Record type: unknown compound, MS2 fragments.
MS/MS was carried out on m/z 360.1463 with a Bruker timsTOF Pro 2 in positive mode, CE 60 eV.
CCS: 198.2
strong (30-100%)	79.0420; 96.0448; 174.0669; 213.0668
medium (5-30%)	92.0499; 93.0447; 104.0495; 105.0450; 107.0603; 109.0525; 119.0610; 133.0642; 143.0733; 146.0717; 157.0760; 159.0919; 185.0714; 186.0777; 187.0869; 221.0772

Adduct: [M+H]+
Formula: C20H17N5O2
Name: 1-methyl-N-[4-(pyridin-4-yloxy)phenyl]-5-(1H-pyrrol-1-yl)-1H-pyrazole-4-carboxamide
Smiles: Cn1ncc(C(=O)Nc2ccc(Oc3ccncc3)cc2)c1-n1cccc1
